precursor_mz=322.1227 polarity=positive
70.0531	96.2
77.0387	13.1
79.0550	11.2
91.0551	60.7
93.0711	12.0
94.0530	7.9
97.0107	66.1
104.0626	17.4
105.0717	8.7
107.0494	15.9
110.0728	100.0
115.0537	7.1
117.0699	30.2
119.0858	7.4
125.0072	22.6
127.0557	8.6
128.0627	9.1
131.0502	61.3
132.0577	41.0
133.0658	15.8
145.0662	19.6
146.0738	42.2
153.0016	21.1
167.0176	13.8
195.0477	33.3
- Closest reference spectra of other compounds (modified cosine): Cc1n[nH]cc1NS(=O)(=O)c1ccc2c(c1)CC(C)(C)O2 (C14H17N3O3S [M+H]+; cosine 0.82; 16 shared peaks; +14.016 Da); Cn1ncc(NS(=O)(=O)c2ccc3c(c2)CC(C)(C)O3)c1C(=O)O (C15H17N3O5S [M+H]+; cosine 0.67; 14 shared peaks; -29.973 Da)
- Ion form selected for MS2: [M+H]+
- Which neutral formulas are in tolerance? C11H22ClF2NO5 (-0.1 ppm), C15H19N3O3S (+2.2 ppm), C9H19ClF3N5O2 (-7.8 ppm); 53 CHNOPSFCl formulas within 10 ppm
- Best-fit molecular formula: C15H19N3O3S
- Major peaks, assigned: 131.0502 C9H7O+, 110.0728 C5H8N3+, 97.0107 C5H5S+
- Which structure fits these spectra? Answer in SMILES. Cc1n[nH]c(C)c1NS(=O)(=O)c1ccc2c(c1)CC(C)(C)O2
- Which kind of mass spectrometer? Bruker timsTOF Pro 2
- CE: 60 eV
- Collision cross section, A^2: 182.7
